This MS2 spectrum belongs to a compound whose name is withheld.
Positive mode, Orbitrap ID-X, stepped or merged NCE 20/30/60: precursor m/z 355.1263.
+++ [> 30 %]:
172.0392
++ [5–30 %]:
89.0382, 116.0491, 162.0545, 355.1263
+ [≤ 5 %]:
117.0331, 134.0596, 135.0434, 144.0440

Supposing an [M+H]+ ion, M works out to 355.1263 - 1.0073 = 354.1190 Da.
Of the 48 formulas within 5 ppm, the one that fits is C17H17F3N2O3 (-0.3 ppm, RDBE 9).
How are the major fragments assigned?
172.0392 C10H6NO2+, loss of C7H12F3NO
116.0491 C8H6N+, loss of C9H12F3NO3
89.0382 C7H5+, loss of C10H13F3N2O3
Candidate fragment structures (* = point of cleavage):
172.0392 *C(=O)c1ccc(-c2cnco2)cc1
Identified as c1cc(-c2cnco2)ccc1C(=O)N1CCCC(O)(C(F)(F)F)CC1 (molecular formula C17H17F3N2O3).
